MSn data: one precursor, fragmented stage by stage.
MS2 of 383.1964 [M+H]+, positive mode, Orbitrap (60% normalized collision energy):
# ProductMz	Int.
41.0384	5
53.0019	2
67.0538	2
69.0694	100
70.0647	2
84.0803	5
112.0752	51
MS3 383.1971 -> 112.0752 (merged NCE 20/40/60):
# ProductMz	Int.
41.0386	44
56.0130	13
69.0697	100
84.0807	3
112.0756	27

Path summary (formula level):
C22H27N2O4+ -(C16H17NO3)-> C6H10NO+
- Which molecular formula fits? C22H26N2O4
- Any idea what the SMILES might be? O=C(Oc1cccc2c(OC(=O)N3CCCCC3)cccc12)N1CCCCC1
- Putative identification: 5-[(piperidin-1-ylcarbonyl)oxy]-1-naphthyl piperidine-1-carboxylate
